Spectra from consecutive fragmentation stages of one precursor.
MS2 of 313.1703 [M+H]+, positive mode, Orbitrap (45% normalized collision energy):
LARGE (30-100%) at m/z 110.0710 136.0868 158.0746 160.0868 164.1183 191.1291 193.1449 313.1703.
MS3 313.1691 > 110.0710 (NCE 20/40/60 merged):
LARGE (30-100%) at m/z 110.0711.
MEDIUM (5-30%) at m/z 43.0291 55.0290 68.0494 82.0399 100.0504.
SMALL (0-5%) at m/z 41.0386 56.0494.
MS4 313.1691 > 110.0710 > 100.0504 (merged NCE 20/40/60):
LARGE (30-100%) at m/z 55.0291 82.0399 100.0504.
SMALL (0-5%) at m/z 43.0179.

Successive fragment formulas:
C14H25N4O2S+ -(C9H17NO2S)-> C5H8N3+
FORMULA	C14H24N4O2S
SMILES	CC(C)CS(=O)(=O)N1CCCC(c2nnc3n2CCC3)C1
